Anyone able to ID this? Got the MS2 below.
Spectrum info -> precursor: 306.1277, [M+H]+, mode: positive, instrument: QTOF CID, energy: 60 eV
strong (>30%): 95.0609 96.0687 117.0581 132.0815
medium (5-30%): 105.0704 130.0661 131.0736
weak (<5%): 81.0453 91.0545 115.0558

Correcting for [M+H]+, the parent compound comes out at 306.1277 - 1.0073 = 305.1204 Da.
40 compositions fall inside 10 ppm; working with C15H19N3O2S (+2.1 ppm; RDBE 8).
Fragment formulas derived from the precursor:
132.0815 C9H10N+, loss of C6H10N2O2S
131.0736 C9H9N+, loss of C6H11N2O2S
130.0661 C9H8N+, loss of C6H12N2O2S
96.0687 C5H8N2+, loss of C10H12NO2S
95.0609 C5H7N2+, loss of C10H13NO2S
Verdict: Cc1c(S(=O)(=O)N2c3ccccc3CC2(C)C)cnn1C (formula C15H19N3O2S).
